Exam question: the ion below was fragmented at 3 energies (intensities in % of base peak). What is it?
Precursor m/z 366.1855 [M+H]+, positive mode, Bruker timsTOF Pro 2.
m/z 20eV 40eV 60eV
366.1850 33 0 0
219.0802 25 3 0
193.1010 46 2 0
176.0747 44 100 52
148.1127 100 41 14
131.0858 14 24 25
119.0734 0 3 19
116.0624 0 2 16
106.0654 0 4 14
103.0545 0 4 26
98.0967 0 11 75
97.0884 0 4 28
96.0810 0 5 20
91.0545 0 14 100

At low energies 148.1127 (C10H14N+) dominates the spectrum; 91.0545 (C7H7+) does so at high energies.
- Label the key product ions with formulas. 176.0747 C7H14NO2S+, 148.1127 C10H14N+, 131.0858 C10H11+, 119.0734 C8H9N+, 116.0624 C9H8+, 106.0654 C7H8N+, 103.0545 C8H7+, 98.0967 C6H12N+
- Formula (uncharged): C18H27N3O3S
- Best-matching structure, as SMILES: CS(=O)(=O)N1CCC(CNC(=O)NCC2(c3ccccc3)CC2)CC1
